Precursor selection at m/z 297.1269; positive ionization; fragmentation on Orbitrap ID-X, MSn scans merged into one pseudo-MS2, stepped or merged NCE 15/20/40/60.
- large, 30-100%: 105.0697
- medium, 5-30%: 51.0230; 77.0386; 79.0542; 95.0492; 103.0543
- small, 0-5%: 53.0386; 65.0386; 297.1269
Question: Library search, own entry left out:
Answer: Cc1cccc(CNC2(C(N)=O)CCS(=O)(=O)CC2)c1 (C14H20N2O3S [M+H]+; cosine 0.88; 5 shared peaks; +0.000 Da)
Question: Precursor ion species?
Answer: [M+H]+
Question: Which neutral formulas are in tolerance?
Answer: C14H20N2O3S (+0.5 ppm), C22H16O (-1.7 ppm), C14H18ClFN4 (-2.6 ppm), C17H16F4 (+2.7 ppm), C15H13FN6 (+3.5 ppm); 16 CHNOPSFCl formulas within 5 ppm
Question: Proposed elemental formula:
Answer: C14H20N2O3S
Question: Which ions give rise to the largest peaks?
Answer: 105.0697 C8H9+, 103.0543 C8H7+, 79.0542 C6H7+, 77.0386 C6H5+, 51.0230 C4H3+
Question: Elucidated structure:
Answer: Cc1ccccc1CN(C)C(=O)CN1CCCS1(=O)=O
Question: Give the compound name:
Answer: 2-(1,1-dioxo-1lambda6,2-thiazolidin-2-yl)-N-methyl-N-[(2-methylphenyl)methyl]acetamide
